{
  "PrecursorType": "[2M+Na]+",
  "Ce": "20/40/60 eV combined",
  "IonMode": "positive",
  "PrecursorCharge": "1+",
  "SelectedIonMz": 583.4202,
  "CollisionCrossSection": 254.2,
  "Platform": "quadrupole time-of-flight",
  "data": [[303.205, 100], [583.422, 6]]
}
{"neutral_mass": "280.2151", "formula": "C16H28N2O2", "fragments": "303.205 C16H28N2NaO2+"}
